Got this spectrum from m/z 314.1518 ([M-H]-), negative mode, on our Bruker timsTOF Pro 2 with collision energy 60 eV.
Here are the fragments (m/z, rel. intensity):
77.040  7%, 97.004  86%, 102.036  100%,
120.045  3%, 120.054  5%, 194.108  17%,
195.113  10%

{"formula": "C17H21N3O3", "smiles": "O=C(COc1nnc(-c2ccccc2)o1)NC1CCCCCC1"}
